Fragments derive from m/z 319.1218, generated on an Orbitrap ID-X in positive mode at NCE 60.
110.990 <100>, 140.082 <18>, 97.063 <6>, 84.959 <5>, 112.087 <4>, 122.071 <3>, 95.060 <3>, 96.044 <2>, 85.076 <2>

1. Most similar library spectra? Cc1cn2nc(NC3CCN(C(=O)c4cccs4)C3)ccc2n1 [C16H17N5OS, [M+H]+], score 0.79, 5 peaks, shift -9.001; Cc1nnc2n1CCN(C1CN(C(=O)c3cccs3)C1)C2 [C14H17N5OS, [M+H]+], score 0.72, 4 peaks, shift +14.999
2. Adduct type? [M+H]+
3. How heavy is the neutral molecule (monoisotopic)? 318.1150
4. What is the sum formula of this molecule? C15H18N4O2S
5. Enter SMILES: CN(C)c1cncc(OC2CCN(C(=O)c3cccs3)C2)n1
